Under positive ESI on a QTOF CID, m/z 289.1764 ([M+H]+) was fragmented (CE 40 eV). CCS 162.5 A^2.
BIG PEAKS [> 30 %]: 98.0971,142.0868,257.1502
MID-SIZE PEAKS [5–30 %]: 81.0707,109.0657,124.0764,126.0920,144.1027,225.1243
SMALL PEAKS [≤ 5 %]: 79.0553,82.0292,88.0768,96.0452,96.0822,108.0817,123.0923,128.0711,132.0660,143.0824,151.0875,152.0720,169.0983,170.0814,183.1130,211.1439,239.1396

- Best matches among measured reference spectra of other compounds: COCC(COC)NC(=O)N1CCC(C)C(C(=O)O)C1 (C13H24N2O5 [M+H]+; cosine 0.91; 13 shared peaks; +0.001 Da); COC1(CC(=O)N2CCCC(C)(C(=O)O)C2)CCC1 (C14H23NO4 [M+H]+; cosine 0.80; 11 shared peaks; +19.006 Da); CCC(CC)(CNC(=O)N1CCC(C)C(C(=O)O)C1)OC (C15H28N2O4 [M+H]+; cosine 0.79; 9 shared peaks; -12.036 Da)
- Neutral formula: C13H24N2O5
- Fragmentation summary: 257.1502 C12H21N2O4+; 142.0868 C7H12NO2+; 98.0971 C6H12N+
- Canonical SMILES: COCC(COC)NC(=O)N1CC(C)CC(C(=O)O)C1
